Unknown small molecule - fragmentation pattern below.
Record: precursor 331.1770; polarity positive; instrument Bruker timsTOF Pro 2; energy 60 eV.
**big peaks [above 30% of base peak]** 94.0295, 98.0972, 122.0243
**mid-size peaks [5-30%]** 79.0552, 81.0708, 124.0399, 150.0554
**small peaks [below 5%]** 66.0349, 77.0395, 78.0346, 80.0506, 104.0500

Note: [M+H]+ assumed; M = 331.1770 - 1.0073 = 330.1697 Da.
Of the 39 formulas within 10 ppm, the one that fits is C17H22N4O3 (+1.6 ppm, RDBE 9).
Fragment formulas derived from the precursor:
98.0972 C6H12N+, loss of C11H11N3O3
94.0295 C5H4NO+, loss of C12H19N3O2
81.0708 C6H9+, loss of C11H14N4O3
79.0552 C6H7+, loss of C11H16N4O3
78.0346 C5H4N+, loss of C12H19N3O3
Matched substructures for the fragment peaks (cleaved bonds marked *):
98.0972 *NC1(*)CCCCC1
94.0295 *Oc1ncccc1*
81.0708 *C1(*)CCCCC1
79.0552 *C1(*)CCCCC1
The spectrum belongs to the C17H22N4O3 compound CCOc1ncccc1-c1nc(C2(NC(C)=O)CCCCC2)no1.
